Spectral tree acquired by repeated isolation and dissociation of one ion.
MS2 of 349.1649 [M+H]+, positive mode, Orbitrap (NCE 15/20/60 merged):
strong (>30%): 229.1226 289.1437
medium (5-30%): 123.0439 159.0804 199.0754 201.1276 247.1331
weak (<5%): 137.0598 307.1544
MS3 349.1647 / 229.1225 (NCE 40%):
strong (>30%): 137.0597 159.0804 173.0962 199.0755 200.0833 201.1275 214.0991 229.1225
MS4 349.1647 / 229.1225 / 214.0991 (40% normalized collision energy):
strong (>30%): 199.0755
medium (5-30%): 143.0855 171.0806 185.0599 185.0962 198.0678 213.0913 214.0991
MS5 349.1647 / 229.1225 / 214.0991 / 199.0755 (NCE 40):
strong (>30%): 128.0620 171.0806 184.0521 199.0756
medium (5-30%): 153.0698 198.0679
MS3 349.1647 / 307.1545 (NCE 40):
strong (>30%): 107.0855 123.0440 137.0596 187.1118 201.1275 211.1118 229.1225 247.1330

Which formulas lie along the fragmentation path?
C19H25O6+, minus C4H8O4 gives C15H17O2+, minus CH3 gives C14H14O2+, minus CH3 gives C13H11O2+
C19H25O6+, minus C2H2O gives C17H23O5+
FORMULA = C19H24O6
CLASS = Lipids and lipid-like molecules > Prenol lipids > Sesquiterpenoids
SMILES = CC(=O)OC1CCC(C)C2(C)C(OC(C)=O)c3c(C)coc3C(=O)C12
